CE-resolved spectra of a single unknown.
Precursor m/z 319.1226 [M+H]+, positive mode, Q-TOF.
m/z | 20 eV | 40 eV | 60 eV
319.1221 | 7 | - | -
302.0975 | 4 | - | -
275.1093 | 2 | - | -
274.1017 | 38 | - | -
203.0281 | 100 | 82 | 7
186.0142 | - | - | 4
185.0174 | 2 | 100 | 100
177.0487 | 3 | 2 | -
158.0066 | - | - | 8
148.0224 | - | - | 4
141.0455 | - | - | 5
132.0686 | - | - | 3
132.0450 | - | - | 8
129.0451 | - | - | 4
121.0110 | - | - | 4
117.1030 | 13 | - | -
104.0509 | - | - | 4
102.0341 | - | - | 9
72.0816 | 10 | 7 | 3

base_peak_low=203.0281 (C10H7N2OS+); base_peak_high=185.0174 (C10H5N2S+)
Formula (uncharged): C15H18N4O2S. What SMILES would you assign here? CC(C)C(NC(=O)Nc1csnc1-c1ccccc1)C(N)=O.
